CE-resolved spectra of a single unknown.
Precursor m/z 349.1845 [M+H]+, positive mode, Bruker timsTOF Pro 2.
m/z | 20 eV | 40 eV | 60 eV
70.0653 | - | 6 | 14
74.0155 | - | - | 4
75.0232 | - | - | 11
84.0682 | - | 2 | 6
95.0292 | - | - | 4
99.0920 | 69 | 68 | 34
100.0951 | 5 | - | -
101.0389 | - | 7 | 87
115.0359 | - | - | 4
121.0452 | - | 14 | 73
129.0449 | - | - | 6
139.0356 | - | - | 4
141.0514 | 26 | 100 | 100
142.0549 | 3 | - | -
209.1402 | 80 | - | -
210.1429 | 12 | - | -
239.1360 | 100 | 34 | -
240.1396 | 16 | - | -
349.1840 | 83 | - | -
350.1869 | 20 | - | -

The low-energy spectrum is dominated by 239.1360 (C13H17F2N2+), the high-energy spectrum by 141.0514 (C8H7F2+).
1. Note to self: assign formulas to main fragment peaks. 239.1360 C13H17F2N2+; 209.1402 C10H17N4O+; 141.0514 C8H7F2+; 121.0452 C8H6F+; 101.0389 C8H5+; 99.0920 C5H11N2+; 75.0232 C6H3+; 70.0653 C4H8N+
2. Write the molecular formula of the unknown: C18H22F2N4O
3. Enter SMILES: CC(c1ccc(F)cc1F)N1CCN(Cc2nnc(C3CC3)o2)CC1
4. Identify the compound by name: 1-[(5-cyclopropyl-1,3,4-oxadiazol-2-yl)methyl]-4-[1-(2,4-difluorophenyl)ethyl]piperazine
